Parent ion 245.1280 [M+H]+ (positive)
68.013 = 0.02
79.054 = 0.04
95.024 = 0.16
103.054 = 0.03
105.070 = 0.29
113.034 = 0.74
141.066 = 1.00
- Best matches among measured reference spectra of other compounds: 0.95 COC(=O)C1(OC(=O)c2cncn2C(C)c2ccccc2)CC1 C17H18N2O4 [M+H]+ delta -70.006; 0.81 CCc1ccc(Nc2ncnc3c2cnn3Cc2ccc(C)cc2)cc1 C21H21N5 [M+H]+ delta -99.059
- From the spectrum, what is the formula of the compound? C14H16N2O2
- What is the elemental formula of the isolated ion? C14H17N2O2+
- Annotate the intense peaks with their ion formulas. 141.066 C6H9N2O2+; 113.034 C4H5N2O2+; 105.070 C8H9+; 103.054 C8H7+; 95.024 C4H3N2O+; 79.054 C6H7+
- Calculate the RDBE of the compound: 8
- Structure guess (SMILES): CCOC(=O)c1cncn1C(C)c1ccccc1
- Give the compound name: Etomidate
- Instrument: Orbitrap ID-X
- Collision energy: stepped or merged NCE 15/20/60
